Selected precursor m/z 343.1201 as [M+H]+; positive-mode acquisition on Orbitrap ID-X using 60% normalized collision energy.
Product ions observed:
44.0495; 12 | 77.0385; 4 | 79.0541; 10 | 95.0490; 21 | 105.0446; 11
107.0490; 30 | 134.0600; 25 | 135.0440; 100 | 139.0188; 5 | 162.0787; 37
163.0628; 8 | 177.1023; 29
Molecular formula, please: C17H15FN4O3. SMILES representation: COc1ccccc1C(=O)NCCn1nnc2ccc(F)cc2c1=O.
